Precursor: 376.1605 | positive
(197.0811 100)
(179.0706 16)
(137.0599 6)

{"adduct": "[M+NH4]+", "candidate_formulas": "C10H21ClF2N8S (+0.1 ppm), C16H22O9 (+0.8 ppm), C7H19ClF4N8O2 (+3.1 ppm), C11H23ClN4O7 (+3.2 ppm); 43 CHNOPSFCl formulas within 5 ppm", "formula": "C16H22O9", "class": "Organic oxygen compounds > Organooxygen compounds > Carbohydrates and carbohydrate conjugates", "groups": "carboxylic acid; alcohol; methoxy; glycoside; benzene ring", "smiles": "c1cc(OC)cc(OC2OC(CO)C(O)C(O)C2O)c1CCC(=O)O", "instrument": "Orbitrap ID-X", "collision_energy": "NCE 15"}
